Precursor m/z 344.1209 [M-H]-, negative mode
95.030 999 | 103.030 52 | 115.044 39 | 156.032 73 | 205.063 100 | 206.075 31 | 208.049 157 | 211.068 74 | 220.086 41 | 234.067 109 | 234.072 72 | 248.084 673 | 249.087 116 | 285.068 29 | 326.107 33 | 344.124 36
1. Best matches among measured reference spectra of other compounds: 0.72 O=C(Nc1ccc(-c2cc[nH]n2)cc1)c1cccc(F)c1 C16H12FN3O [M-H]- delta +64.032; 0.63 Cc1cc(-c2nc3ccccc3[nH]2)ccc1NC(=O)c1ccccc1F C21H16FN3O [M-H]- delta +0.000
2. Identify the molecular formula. C21H16FN3O
3. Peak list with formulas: 326.107 C21H13FN3-; 248.084 C15H10N3O-; 234.067 C14H8N3O-; 220.086 C14H10N3-; 156.032 C9H4N2O-; 95.030 C6H4F-
4. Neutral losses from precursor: H2O (water) to 326.107
5. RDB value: 15
6. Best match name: 4-fluoro-N-{8-methyl-2-phenylimidazo[1,2-a]pyridin-3-yl}benzamide
7. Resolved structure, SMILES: Cc1cccn2c(NC(=O)c3ccc(F)cc3)c(-c3ccccc3)nc12
8. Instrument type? Bruker timsTOF Pro 2
9. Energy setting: 60 eV
10. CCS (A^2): 185.2
